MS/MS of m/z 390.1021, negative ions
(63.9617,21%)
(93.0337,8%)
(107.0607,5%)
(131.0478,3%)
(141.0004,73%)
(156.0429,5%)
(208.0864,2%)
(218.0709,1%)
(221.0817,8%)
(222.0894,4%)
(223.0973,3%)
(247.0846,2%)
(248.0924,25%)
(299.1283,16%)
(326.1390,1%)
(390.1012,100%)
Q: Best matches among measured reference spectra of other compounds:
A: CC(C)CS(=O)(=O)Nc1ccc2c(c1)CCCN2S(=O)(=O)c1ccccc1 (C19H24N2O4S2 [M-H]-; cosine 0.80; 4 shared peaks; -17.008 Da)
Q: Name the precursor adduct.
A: [M-H]-
Q: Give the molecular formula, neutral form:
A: C20H17N5O2S
Q: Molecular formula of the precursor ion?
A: C20H16N5O2S-
Q: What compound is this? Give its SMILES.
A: Nc1ccc(Nc2nc3ccccc3nc2NS(=O)(=O)c2ccccc2)cc1
Q: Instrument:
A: Orbitrap ID-X
Q: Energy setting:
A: merged NCE 20/45/60
